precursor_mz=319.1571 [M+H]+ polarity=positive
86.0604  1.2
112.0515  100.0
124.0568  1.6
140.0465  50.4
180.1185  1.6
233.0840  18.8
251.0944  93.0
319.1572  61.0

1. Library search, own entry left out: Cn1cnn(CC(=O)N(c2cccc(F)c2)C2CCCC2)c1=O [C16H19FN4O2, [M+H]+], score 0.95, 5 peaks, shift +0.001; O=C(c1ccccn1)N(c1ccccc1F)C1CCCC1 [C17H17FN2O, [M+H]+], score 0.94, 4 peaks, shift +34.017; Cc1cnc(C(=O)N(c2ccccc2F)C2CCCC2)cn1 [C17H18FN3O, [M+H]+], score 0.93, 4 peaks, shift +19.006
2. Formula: C16H19FN4O2
3. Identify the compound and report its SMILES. Cn1cnn(CC(=O)N(c2ccc(F)cc2)C2CCCC2)c1=O
4. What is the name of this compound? N-cyclopentyl-N-(4-fluorophenyl)-2-(4-methyl-5-oxo-4,5-dihydro-1H-1,2,4-triazol-1-yl)acetamide
5. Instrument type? Bruker timsTOF Pro 2
6. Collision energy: 20 eV
7. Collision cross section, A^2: 173.2
